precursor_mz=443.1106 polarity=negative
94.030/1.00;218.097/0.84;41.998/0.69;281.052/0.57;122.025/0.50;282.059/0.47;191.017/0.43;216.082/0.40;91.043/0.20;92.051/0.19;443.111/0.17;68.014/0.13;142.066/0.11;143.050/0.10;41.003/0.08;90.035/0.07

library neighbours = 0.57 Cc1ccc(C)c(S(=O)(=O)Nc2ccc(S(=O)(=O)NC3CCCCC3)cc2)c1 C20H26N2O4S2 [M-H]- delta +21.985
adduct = [M-H]-
neutral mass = 444.1177
candidate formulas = C22H24N2O4S2 (+0.3 ppm), C10H22ClF4N8O3P (+0.4 ppm), C12H26Cl2N10S2 (+4.1 ppm); 156 CHNOPSFCl formulas within 5 ppm
formula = C22H24N2O4S2
fragments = 282.059 C16H12NO2S-; 281.052 C16H11NO2S-; 191.017 C10H7O2S-
smiles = O=S(=O)(Nc1ccc(S(=O)(=O)NC2CCCCC2)cc1)c1ccc2ccccc2c1
instrument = Orbitrap ID-X, MSn scans merged into one pseudo-MS2
collision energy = merged NCE 20/40/60
